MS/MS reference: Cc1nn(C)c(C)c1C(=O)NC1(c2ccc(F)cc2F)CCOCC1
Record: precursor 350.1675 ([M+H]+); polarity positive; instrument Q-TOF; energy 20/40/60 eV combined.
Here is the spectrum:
Large [over 30%]: m/z 350.168 [C18H22F2N3O2+]	154.098	137.071 [C7H9N2O+]	111.092 [C6H11N2+]
Medium [5 to 30%]: m/z 197.077 [C11H11F2O+]	167.067 [C10H9F2+]	127.036 [C7H5F2+]
Small [up to 5%]: m/z 70.065 [C4H8N+]
